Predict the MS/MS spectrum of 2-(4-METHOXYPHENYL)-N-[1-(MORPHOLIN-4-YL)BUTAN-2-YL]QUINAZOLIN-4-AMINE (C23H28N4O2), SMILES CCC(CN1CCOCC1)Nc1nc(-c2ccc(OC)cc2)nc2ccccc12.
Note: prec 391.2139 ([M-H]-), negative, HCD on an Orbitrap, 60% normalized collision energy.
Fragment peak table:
strong (>30%): 276.114 [C17H14N3O-]
medium (5-30%): 234.067 [C14H8N3O-] 235.075 250.098 [C15H12N3O-] 260.083 [C16H10N3O-] 290.130 [C18H16N3O-]
